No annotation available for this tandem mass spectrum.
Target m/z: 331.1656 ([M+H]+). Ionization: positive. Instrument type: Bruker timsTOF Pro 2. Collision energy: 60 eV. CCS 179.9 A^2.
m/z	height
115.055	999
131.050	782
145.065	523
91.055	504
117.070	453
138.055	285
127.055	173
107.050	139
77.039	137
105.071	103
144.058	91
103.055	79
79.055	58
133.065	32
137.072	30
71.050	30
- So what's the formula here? C18H22N2O4
- Inferred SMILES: CCCc1cc(C(=O)NC2(COC)COc3ccccc3C2)no1
